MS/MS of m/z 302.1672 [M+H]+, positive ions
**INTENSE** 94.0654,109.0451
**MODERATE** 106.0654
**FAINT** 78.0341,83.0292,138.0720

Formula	C17H20FN3O
Precursor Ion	C17H21FN3O+
Fragments	138.0720 C8H9FN+; 109.0451 C7H6F+; 106.0654 C7H8N+; 94.0654 C6H8N+
Diagnostic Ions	109.0451 = fluorobenzyl
Rdbe	9
Groups	urea, benzene ring, pyridine, aryl fluoride
Smiles	CCNC(=O)N(CCc1ccccn1)Cc1ccc(F)cc1
Instrument	Bruker timsTOF Pro 2
Collision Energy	40 eV
Ccs	169.8
